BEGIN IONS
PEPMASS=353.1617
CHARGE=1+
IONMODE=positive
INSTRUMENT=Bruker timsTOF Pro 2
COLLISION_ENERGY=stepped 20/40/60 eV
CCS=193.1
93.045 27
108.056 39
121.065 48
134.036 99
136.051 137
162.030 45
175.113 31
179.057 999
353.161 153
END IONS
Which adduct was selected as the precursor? [M+H]+. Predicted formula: C19H20N4O3. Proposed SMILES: COc1ccc(C2(NC(=O)c3cnc4[nH]c(=O)[nH]c4c3)CCCC2)cc1.
